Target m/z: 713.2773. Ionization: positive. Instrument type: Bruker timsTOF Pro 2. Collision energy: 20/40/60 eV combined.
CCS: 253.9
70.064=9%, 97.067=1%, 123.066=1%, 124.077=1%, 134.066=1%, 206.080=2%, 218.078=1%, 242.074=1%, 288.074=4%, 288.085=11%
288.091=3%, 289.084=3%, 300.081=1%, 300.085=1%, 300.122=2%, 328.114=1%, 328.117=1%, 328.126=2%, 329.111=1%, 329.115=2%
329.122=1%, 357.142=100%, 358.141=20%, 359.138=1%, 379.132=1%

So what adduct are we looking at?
[2M+H]+
Formula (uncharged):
C17H19F3N2O3
Precursor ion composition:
C34H39F6N4O6+
Which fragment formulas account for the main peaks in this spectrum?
357.142 C17H20F3N2O3+; 70.064 C4H8N+
Substructure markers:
70.064 = pyrrolinium (proline/pyrrolidine immonium)
Record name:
1-cyclopropyl-N-[4-methyl-2-(2,2,2-trifluoroethoxy)phenyl]-5-oxopyrrolidine-3-carboxamide
Connectivity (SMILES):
C1(=O)CC(C(=O)Nc2ccc(C)cc2OCC(F)(F)F)CN1C1CC1
